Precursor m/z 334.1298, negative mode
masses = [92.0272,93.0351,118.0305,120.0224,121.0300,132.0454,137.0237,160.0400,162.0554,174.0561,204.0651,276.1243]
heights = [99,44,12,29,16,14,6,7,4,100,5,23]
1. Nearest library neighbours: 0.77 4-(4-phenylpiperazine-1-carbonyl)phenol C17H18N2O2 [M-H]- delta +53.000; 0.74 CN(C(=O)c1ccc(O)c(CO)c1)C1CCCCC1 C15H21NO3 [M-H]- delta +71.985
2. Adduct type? [M-H]-
3. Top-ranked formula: C17H21NO6
4. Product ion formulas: 276.1243 C15H18NO4-, 174.0561 C10H8NO2-, 120.0224 C7H4O2-, 93.0351 C6H5O-, 92.0272 C6H4O-
5. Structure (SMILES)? O=C(O)COc1ccc(C(=O)N2CCOCC2C2CCCO2)cc1
6. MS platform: Bruker timsTOF Pro 2
7. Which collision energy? 60 eV
8. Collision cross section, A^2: 176.8
